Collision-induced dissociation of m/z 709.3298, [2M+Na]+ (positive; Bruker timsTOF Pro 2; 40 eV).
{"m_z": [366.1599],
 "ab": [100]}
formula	C19H22FN3O2
